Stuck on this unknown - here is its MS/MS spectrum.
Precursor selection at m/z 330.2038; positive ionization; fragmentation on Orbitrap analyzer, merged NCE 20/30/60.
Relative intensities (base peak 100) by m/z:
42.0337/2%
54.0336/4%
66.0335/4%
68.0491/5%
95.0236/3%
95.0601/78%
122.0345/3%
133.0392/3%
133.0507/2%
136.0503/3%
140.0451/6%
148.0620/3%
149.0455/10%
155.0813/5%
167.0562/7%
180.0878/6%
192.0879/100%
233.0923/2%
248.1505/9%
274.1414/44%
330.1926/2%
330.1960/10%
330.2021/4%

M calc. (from [M+H]+): 330.2038 - 1.0073 = 329.1965 Da
Tolerance 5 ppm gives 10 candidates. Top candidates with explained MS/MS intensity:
C16H23N7O +0.3 ppm, 94%
C16H31N3S2 +1.8 ppm, 88%
C14H28N5O2P -4.7 ppm, 57%
Note: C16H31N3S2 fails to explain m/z 148.0620, but C16H23N7O accounts for it as C6H6N5+.
On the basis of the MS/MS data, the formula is C16H23N7O (+0.3 ppm; 9 rings and double bonds).
Observed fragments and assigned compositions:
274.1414 C12H16N7O+, loss of butene (C4H8)
248.1505 C12H18N5O+, loss of C4H6N2
192.0879 C8H10N5O+, loss of C8H14N2
149.0455 C6H5N4O+, loss of C10H19N3
95.0601 C5H7N2+, loss of C11H17N5O
Putative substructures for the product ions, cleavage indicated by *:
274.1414 *n1ncc2c(OC)nc(N(C)Cc3cnn(C)c3)nc21
248.1505 *CN(C)c1nc(OC)c2cnn(C(C)(C)C)c2n1
192.0879 *CN(C)c1nc(OC)c2cnn(*)c2n1
149.0455 *c1nc(OC)c2cnn(*)c2n1
Verdict: COc1nc(N(C)Cc2cnn(C)c2)nc2c1cnn2C(C)(C)C (formula C16H23N7O).
